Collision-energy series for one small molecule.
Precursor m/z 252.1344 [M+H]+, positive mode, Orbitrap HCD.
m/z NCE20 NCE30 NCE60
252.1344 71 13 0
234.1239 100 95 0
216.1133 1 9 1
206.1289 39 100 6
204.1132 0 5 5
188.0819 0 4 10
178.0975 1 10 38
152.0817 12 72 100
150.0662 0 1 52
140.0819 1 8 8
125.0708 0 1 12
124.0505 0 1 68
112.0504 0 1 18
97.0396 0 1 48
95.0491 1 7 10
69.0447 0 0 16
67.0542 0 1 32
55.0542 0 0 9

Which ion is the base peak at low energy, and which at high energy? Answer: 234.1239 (C12H16N3O2+) and 152.0817 (C7H10N3O+), respectively.
{"fragments": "234.1239 C12H16N3O2+, 206.1289 C11H16N3O+, 188.0819 C10H10N3O+, 178.0975 C9H12N3O+, 152.0817 C7H10N3O+, 150.0662 C7H8N3O+, 125.0708 C6H9N2O+, 124.0505 C5H6N3O+", "formula": "C12H17N3O3", "smiles": "CCn1ccnc(N2CCC(C(=O)O)CC2)c1=O"}
